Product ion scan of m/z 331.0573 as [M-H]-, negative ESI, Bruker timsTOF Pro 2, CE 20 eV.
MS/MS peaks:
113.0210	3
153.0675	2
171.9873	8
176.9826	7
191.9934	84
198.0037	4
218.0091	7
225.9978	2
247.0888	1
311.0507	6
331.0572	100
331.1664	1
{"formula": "C13H14F2N2O4S", "smiles": "CC(C)N1C(=O)CC(NS(=O)(=O)c2ccc(F)cc2F)C1=O", "name": "N-[2,5-dioxo-1-(propan-2-yl)pyrrolidin-3-yl]-2,4-difluorobenzene-1-sulfonamide"}
